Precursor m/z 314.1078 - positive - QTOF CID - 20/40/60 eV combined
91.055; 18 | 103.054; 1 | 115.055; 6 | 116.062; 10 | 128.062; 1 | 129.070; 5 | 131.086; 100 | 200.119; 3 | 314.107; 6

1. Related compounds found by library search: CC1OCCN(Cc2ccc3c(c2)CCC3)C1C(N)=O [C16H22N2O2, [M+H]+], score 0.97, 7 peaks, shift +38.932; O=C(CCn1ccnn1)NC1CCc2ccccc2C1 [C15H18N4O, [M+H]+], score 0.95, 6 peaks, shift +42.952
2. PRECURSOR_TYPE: [M+H]+
3. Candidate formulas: C15H15N5OS (+2.5 ppm), C11H20FNO6S (+3.2 ppm), C20H12FN3 (-3.2 ppm), C9H17ClF5N3O (+8.0 ppm); 46 CHNOPSFCl formulas within 10 ppm
4. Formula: C15H15N5OS
5. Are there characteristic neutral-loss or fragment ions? 91.055 = benzyl/tropylium
6. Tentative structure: c1ncn(Cc2nnc(SCc3ccc4c(c3)CCC4)o2)n1
